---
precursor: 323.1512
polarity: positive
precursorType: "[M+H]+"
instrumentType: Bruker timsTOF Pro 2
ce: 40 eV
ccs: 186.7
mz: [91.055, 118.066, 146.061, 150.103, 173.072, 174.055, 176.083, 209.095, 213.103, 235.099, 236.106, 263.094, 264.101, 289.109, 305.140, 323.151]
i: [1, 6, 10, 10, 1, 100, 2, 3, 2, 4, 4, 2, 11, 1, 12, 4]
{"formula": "C18H18N4O2", "smiles": "O=C1CCc2cc(C(=O)Nc3cnccc3NC3CC3)ccc2N1"}
